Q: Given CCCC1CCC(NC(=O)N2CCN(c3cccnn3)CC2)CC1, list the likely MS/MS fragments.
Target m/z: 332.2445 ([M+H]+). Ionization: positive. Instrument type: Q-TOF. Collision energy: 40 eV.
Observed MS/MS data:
[96.057,0.054] [C4H6N3+]
[122.072,1.000] [C6H8N3+]
[148.088,0.425] [C8H10N3+]
[163.062,0.033] [C7H7N4O+]
[165.114,0.662] [C8H13N4+]
[191.094,0.098] [C9H11N4O+]
CCS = 185.2
